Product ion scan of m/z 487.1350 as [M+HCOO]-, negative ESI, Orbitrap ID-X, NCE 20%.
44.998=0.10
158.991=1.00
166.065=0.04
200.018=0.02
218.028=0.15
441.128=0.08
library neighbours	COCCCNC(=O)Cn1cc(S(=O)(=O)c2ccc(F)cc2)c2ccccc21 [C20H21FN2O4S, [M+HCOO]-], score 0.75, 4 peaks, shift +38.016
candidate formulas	C18H26F3O7P (-0.1 ppm), C23H23FN2O4S (+1.2 ppm), C11H23F5N8OS2 (+2.6 ppm), C12H24Cl2F4N8O (-4.1 ppm); 131 CHNOPSFCl formulas within 5 ppm
formula	C23H23FN2O4S
precursor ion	C24H24FN2O6S-
neutral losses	CH2O2 (formic acid from the adduct) to 441.128
smiles	O=S(=O)(c1ccc(F)cc1)N(CCO)CC(O)Cn1c2ccccc2c2ccccc21
